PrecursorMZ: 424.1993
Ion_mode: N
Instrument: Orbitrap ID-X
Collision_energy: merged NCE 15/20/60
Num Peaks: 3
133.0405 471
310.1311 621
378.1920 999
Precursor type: [M+HCOO]-
What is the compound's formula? C21H25N5O2
Candidate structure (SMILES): CN(C)c1cc(CNC(=O)c2ccc3c(c2)[nH]c(=O)n3C2CCCC2)ccn1
Proposed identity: 1-cyclopentyl-N-{[2-(dimethylamino)pyridin-4-yl]methyl}-2-oxo-2,3-dihydro-1H-1,3-benzodiazole-5-carboxamide
